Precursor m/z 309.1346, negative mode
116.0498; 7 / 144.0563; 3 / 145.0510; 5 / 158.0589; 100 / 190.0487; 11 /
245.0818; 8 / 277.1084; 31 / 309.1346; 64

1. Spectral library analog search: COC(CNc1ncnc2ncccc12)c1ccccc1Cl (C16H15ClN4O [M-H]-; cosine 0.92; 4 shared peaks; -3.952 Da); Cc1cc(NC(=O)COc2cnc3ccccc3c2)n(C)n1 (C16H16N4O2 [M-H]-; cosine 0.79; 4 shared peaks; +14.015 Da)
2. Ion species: [M-H]-
3. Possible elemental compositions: C14H24F2O3S (+1.5 ppm), C14H22ClF3N2 (-1.6 ppm), C17H26OS2 (-2.0 ppm), C17H18N4O2 (-3.5 ppm), C9H20ClFN8O (-4.5 ppm); 17 CHNOPSFCl formulas within 5 ppm
4. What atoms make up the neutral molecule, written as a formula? C17H18N4O2
5. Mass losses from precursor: CH4O (methanol) to 277.1084
6. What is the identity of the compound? N-[2-Methoxy-2-(2-methoxyphenyl)ethyl]pyrido[3,4-d]pyrimidin-4-amine
7. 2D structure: COc1ccccc1C(CNc1ncnc2cnccc12)OC
8. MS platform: Orbitrap ID-X
9. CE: NCE 30%
